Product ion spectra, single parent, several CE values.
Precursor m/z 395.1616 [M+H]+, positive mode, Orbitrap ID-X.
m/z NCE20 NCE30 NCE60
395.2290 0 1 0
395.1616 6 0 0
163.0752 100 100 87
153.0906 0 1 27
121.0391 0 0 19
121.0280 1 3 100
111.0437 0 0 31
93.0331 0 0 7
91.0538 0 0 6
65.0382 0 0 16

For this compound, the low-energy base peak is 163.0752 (C10H11O2+) and the high-energy base peak is 121.0280 (C7H5O2+).
{"fragments": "163.0752 C10H11O2+; 121.0280 C7H5O2+; 65.0382 C5H5+", "formula": "C22H22N2O5", "smiles": "CCCOc1cccc(C(=O)Nc2cc(NC(=O)c3ccco3)ccc2OC)c1"}
